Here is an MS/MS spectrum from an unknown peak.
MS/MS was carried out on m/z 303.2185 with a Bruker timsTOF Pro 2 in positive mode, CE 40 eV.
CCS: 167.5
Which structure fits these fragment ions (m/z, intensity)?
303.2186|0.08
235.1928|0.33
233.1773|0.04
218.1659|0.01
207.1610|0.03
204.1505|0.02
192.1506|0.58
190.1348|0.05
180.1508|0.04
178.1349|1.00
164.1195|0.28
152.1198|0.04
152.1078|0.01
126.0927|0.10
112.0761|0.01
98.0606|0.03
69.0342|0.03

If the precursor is [M+H]+, then M = 303.2185 - 1.0073 = 302.2112 Da.
9 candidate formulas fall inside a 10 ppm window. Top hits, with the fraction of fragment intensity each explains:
C17H26N4O +1.9 ppm, 100%
C14H27FN4O2 -1.9 ppm, 100%
C15H31N2O2P -3.6 ppm, 100%
C16H31ClN2O -4.2 ppm, 100%
C10H23FN10 +7.0 ppm, 95%
Tie-break: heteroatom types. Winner C17H26N4O (+1.9 ppm, RDBE 7); runner-up C14H27FN4O2 needs more element kinds.
Breaking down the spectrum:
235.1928 C13H23N4+, loss of C4H4O
192.1506 C11H18N3+, loss of C6H9NO
178.1349 C10H16N3+, loss of C7H11NO
164.1195 C9H14N3+, loss of C8H13NO
126.0927 C7H12NO+, loss of C10H15N3
The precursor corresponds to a C17H26N4O species with structure CCc1cc(CC)nc(N2CCCN(C(=O)C3CC3)CC2)n1.
